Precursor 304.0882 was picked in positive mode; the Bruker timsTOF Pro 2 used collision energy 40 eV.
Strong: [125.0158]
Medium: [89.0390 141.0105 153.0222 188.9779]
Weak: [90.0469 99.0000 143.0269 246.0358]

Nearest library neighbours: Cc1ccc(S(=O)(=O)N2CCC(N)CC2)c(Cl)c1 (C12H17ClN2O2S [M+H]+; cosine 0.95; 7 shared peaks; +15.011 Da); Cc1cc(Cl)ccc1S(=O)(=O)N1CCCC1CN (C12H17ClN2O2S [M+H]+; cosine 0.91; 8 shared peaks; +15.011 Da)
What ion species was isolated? [M+NH4]+
Neutral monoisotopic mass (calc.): 286.0543
Possible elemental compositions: C12H15ClN2O2S (+0.3 ppm), C8H8F2N8S (-5.9 ppm), C11H20Cl2O2S (-6.1 ppm); 50 CHNOPSFCl formulas within 10 ppm
Give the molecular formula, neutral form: C12H15ClN2O2S
Which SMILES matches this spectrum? CCC(CC#N)NS(=O)(=O)c1ccc(C)cc1Cl
